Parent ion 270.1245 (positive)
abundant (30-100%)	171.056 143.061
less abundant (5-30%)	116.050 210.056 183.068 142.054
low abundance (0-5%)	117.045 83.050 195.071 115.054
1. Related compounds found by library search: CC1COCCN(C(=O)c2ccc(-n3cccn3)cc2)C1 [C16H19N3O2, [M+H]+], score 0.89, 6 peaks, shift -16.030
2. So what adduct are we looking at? [M+H-H2O]+
3. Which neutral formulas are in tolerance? C10H20F3N3OS (-0.5 ppm), C15H17N3O3 (+2.8 ppm), C13H22NO4P (-3.0 ppm), C14H22ClNO3 (-3.6 ppm), C12H21N3O3S (-9.0 ppm); 28 CHNOPSFCl formulas within 10 ppm
4. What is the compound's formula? C15H17N3O3
5. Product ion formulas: 183.068 C12H9NO+; 171.056 C10H7N2O+; 143.061 C9H7N2+; 142.054 C9H6N2+; 116.050 C8H6N+; 83.050 C5H7O+
6. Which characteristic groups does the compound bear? carboxylic acid, amide, benzene ring, pyrazole
7. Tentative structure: CC(NC(=O)c1ccc(-n2cccn2)cc1)C(C)C(=O)O
8. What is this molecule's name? 2-methyl-3-{[4-(1H-pyrazol-1-yl)phenyl]formamido}butanoic acid
9. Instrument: Bruker timsTOF Pro 2
10. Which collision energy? 40 eV
11. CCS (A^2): 162.0
